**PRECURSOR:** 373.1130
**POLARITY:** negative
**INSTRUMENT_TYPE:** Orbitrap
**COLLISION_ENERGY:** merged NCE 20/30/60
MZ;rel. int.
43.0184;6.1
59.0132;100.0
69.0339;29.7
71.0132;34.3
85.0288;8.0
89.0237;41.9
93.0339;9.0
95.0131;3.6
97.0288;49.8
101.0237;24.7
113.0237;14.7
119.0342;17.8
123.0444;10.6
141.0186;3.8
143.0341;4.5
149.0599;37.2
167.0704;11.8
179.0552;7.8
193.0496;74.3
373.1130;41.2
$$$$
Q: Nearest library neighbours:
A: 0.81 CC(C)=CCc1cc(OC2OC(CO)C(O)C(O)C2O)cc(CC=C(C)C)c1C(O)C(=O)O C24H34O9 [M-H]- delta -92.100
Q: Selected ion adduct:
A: [M-H]-
Q: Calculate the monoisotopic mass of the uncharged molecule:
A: 374.1213
Q: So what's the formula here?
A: C16H22O10
Q: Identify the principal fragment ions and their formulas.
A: 193.0496 C10H9O4-; 149.0599 C9H9O2-; 97.0288 C5H5O2-; 89.0237 C3H5O3-; 59.0132 C2H3O2-
Q: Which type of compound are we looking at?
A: Organic oxygen compounds / Organooxygen compounds
Q: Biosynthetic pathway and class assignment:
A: Terpenoids > Monoterpenoids > Secoiridoid monoterpenoids
Q: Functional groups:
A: lactone, alcohol, glycoside
Q: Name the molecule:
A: Secologanic acid
Q: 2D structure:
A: C=CC1C(OC2OC(CO)C(O)C(O)C2O)OC=C2C(=O)OC(O)CC21
Q: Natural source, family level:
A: Rubiaceae
